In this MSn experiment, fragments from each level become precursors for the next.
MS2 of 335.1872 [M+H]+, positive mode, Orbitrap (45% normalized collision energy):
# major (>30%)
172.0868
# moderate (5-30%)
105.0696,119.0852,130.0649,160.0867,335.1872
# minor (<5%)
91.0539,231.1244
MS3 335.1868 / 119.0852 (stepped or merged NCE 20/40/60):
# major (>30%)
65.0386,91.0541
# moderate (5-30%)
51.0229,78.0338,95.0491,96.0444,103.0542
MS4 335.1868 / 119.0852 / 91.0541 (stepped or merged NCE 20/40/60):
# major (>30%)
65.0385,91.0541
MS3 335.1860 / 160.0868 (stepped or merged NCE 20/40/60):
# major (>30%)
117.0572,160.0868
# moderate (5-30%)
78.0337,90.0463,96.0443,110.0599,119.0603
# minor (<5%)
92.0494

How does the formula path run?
C20H23N4O+, minus C11H12N4O gives C9H11+, minus C2H4 gives C7H7+
C20H23N4O+, minus C11H13NO gives C9H10N3+
Suggest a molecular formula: C20H22N4O. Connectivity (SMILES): CCC(C(=O)NCc1cc(-c2ccccn2)nn1C)c1ccccc1.
